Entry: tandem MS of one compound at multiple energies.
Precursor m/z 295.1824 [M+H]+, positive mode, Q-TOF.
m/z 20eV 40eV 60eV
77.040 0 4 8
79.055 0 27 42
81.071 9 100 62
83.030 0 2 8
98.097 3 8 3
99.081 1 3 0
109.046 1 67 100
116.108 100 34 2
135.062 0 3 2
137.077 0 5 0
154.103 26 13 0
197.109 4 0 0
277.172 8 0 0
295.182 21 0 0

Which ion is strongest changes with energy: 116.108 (C6H14NO+) at the low end, 109.046 (C7H6F+) at the high end.
Fragments: 154.103 C9H13FN+, 116.108 C6H14NO+, 109.046 C7H6F+, 81.071 C6H9+
Formula: C16H23FN2O2
Smiles: O=C(NCCCc1cccc(F)c1)NC1CCCC1CO
Name: 1-[3-(3-fluorophenyl)propyl]-3-[2-(hydroxymethyl)cyclopentyl]urea
